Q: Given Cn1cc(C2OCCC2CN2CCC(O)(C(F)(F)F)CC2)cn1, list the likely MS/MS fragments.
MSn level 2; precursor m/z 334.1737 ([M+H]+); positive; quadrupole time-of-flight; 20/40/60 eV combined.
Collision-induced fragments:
* 182.080/100 "C7H11F3NO+"
* 152.070/3
* 132.063/7 "C6H8F2N+"
CCS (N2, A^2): 166.1
